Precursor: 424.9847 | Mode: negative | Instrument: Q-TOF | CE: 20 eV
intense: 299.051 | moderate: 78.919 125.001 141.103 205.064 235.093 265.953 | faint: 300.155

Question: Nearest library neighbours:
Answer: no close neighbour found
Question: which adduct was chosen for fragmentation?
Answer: [M+HCOO]-
Question: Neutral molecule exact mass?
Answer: 379.9864
Question: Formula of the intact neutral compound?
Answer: C12H17BrN2O3S2
Question: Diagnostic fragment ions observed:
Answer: 78.919 = bromide
Question: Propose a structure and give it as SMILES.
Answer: CNC(=O)C1CCCCN1S(=O)(=O)c1cc(Br)sc1C
